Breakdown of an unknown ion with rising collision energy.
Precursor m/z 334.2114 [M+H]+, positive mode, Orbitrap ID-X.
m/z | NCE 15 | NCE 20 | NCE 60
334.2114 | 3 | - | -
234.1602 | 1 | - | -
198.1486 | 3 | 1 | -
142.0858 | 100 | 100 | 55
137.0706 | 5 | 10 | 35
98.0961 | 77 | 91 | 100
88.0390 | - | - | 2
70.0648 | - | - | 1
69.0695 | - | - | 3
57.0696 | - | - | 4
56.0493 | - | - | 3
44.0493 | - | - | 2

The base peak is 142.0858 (C7H12NO2+) when the collision energy is low and 98.0961 (C6H12N+) when it is high.
Question: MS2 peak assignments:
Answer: 142.0858 C7H12NO2+, 137.0706 C7H9N2O+, 98.0961 C6H12N+
Question: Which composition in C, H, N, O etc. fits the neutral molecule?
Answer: C18H27N3O3
Question: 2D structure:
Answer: C1CC(COc2cc3c(nn2)CCC3)CCN1C(=O)OC(C)(C)C
